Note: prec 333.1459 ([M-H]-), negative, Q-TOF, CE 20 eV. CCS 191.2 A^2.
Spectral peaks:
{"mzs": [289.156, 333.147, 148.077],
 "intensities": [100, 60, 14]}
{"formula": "C17H22N2O5", "smiles": "O=C(NC(C(=O)O)C1CCCOC1)c1ccnc(OC2CCC2)c1"}
